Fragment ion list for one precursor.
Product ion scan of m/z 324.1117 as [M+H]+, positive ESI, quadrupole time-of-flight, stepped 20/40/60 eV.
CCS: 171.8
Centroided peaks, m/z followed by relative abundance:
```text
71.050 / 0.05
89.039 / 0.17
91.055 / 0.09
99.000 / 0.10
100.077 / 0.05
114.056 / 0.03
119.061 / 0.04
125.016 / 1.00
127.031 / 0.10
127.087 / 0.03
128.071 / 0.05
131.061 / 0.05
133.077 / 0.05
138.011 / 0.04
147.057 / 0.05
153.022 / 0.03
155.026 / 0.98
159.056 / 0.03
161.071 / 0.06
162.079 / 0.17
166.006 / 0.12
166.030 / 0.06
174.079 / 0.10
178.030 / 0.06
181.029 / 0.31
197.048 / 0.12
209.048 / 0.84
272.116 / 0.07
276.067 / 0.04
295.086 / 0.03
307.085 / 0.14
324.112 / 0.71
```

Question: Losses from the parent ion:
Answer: H3N (ammonia) to 307.085
Question: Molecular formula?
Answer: C15H18ClN3O3
Question: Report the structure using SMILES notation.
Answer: COc1ccc(Cl)cc1Cc1noc(C2OCCC2CN)n1
